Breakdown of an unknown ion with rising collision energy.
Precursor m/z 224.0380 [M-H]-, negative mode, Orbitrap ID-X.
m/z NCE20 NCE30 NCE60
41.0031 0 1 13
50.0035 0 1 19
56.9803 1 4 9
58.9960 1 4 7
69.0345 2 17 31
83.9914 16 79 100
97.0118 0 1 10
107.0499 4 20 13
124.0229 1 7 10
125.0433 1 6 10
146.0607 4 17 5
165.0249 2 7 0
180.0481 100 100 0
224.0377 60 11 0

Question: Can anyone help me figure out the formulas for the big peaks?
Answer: 180.0481 C9H10NOS-, 97.0118 C5H5S-, 69.0345 C4H5O-, 50.0035 C3N-, 41.0031 C2HO-
Question: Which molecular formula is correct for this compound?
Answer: C10H11NO3S
Question: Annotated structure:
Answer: C(C(=O)O)N1C(=O)CCCc2sccc21
